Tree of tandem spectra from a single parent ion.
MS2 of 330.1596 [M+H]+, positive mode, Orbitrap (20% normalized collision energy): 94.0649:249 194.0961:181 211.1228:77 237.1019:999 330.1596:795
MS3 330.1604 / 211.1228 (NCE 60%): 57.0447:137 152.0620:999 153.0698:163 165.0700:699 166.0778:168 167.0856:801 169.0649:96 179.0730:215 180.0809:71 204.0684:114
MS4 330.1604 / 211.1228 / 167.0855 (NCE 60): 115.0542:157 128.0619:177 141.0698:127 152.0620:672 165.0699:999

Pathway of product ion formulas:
C21H20N3O+, minus C7H5NO gives C14H15N2+, minus CH4N2 gives C13H11+
{"formula": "C21H19N3O", "smiles": "CC(=NNC(=O)Nc1ccccc1)c1ccc(-c2ccccc2)cc1"}
